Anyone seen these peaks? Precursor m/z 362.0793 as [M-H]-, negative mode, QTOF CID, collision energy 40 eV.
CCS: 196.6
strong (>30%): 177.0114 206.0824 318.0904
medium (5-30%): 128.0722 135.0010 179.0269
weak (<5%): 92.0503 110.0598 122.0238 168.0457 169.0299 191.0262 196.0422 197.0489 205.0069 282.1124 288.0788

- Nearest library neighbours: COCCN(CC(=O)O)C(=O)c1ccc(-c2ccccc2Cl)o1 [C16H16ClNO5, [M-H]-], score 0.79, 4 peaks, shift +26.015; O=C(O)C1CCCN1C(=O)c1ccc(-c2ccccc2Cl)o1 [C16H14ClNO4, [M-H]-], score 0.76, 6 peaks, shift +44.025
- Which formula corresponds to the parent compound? C18H18ClNO5
- Which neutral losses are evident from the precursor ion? CO2 (carbon dioxide) to 318.0904
- Anyone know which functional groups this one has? carboxylic acid; amide; benzene ring; furan; aryl chloride
- Give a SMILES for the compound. O=C(O)CN(C(=O)c1ccc(-c2ccccc2Cl)o1)C1CCOCC1
